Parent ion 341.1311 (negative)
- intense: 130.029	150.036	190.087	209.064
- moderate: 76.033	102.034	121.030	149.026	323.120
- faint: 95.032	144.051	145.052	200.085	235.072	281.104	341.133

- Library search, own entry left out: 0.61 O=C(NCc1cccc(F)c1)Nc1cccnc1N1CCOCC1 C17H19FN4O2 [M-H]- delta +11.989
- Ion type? [M-H]-
- Assigned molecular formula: C19H19FN2O3
- Assigned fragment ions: 190.087 C11H12NO2-; 150.036 C8H5FNO-; 130.029 C8H4NO-
- Structure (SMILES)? N1(C(=O)c2ccc(C(=O)Nc3cccc(F)c3C)cc2)CCOCC1
- Which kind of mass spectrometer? Bruker timsTOF Pro 2
- CE: 60 eV
- CCS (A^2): 189.6
